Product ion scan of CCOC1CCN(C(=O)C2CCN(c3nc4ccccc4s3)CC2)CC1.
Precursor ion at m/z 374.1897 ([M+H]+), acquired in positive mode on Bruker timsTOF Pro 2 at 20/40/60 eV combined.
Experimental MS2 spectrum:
84.0818 3
136.0226 4
163.0334 40
189.0491 11
216.0722 2
217.0804 30
224.1651 2
245.0753 28
374.1920 100
Ion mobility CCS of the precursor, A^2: 194.2
